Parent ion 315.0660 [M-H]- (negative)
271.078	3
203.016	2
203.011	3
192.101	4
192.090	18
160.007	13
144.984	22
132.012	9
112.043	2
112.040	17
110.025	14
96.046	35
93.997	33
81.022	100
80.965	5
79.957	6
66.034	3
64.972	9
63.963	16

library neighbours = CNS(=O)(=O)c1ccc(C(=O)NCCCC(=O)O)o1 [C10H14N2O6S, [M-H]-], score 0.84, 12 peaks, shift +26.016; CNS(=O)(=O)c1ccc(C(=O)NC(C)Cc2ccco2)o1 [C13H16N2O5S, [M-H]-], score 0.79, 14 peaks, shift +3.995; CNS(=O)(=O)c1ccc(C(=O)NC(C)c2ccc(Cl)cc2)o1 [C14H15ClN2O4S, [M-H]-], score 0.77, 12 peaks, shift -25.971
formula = C12H16N2O6S
name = 3-methyl-1-[5-(methylsulfamoyl)furan-2-carbonyl]pyrrolidine-3-carboxylic acid
smiles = C1N(C(=O)c2ccc(S(=O)(=O)NC)o2)CCC1(C)C(=O)O
instrument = Bruker timsTOF Pro 2
collision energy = 40 eV
ccs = 162.9
